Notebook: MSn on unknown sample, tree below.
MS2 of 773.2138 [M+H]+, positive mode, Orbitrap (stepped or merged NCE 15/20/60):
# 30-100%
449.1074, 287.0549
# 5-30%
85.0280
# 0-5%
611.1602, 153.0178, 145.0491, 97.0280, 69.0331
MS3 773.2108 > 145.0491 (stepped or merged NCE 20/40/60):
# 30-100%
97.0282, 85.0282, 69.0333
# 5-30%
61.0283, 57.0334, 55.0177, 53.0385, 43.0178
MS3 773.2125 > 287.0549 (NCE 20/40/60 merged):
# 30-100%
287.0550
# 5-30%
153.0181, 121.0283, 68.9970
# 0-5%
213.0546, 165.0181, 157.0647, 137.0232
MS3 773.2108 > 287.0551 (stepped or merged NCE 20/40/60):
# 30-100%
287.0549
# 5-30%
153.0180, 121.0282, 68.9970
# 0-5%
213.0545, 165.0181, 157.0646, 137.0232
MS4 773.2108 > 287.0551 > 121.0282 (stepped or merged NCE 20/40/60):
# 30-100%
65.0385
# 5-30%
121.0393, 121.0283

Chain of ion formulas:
C33H41O21+ -(C27H32O17)-> C6H9O4+
C33H41O21+ -(C18H30O15)-> C15H11O6+
C33H41O21+ -(C18H30O15)-> C15H11O6+
1. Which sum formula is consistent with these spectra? C33H40O21
2. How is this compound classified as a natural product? Shikimates and Phenylpropanoids; Flavonoids; Flavonols
3. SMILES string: O=c1c(OC2OC(CO)C(O)C(O)C2OC2OC(CO)C(O)C(O)C2O)c(-c2ccc(O)cc2)oc2cc(OC3OC(CO)C(O)C(O)C3O)cc(O)c12
4. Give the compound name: Kaempferol 3-sophoroside-7-glucoside
